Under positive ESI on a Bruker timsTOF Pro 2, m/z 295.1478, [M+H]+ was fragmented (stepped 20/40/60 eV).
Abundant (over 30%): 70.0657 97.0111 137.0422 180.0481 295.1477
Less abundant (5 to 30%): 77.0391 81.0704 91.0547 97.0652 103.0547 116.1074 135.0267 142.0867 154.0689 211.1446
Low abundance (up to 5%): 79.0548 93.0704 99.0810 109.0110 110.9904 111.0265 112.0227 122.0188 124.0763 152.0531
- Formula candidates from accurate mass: C15H22N2O2S (+1.1 ppm), C12H20F2N2O4 (+4.8 ppm), C15H19FN2O3 (+8.7 ppm), C12H24Cl2N4 (+9.3 ppm); 25 CHNOPSFCl formulas within 10 ppm
- What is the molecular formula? C15H22N2O2S
- Identify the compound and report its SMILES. O=C(NCCC1CCCO1)N1CCCC1c1cccs1
